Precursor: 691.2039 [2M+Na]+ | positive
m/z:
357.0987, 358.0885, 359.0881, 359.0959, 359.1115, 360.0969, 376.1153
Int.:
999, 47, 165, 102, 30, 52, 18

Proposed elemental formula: C17H19ClN2O3
Total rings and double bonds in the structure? 9
Instrument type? Bruker timsTOF Pro 2
CE: 20 eV
Collision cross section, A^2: 248.3
